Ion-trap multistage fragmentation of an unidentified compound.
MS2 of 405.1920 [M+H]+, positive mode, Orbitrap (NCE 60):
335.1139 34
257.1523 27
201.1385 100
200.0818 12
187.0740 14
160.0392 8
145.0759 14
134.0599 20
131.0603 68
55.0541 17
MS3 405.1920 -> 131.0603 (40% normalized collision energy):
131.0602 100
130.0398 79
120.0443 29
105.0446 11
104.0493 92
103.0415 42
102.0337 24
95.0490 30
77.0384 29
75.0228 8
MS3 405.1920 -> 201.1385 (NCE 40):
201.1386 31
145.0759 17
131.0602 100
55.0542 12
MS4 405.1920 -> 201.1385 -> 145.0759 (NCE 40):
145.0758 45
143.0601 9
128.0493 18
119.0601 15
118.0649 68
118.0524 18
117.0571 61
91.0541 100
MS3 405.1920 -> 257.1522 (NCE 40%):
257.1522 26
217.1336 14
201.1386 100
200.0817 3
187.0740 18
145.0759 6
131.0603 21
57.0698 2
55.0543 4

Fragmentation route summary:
C23H25N4O3+ -(C15H18N2O3)-> C8H7N2+
C23H25N4O3+ -(C8H6NO2)-> C15H19N3O+
{"formula": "C23H24N4O3", "smiles": "CC1CCN(c2ccc(-c3noc(CN4C(=O)COc5ccccc54)n3)cc2)CC1", "name": "4-({3-[4-(4-METHYLPIPERIDIN-1-YL)PHENYL]-1,2,4-OXADIAZOL-5-YL}METHYL)-3,4-DIHYDRO-2H-1,4-BENZOXAZIN-3-ONE"}
